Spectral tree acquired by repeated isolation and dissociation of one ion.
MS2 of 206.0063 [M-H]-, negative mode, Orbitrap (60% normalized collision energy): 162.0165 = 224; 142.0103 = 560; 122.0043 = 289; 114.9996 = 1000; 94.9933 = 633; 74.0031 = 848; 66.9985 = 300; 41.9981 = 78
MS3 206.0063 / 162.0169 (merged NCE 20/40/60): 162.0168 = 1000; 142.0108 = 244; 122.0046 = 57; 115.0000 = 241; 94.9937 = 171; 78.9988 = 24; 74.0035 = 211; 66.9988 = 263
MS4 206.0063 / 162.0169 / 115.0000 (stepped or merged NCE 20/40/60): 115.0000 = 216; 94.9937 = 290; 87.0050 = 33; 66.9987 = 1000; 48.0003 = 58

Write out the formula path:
C7H3F3NO3-, minus CO2 gives C6H3F3NO-, minus CH2FN gives C5HF2O-
Formula	C7H4F3NO3
Smiles	O=C(O)c1cc(C(F)(F)F)c[nH]c1=O
